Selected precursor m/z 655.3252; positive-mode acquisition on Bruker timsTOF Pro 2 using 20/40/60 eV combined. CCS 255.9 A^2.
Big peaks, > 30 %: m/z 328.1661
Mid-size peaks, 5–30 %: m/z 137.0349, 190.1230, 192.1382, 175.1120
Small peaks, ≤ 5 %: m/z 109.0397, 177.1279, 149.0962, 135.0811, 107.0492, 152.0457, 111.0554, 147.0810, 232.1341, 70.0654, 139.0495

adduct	[2M+H]+
formula	C18H21N3O3
rdbe	10
groups	amide; benzene ring; pyrrolidine; pyrimidine
smiles	CCOc1ccc(C2CCCN2C(=O)Cn2cccnc2=O)cc1
name	1-{2-[2-(4-ethoxyphenyl)pyrrolidin-1-yl]-2-oxoethyl}-1,2-dihydropyrimidin-2-one
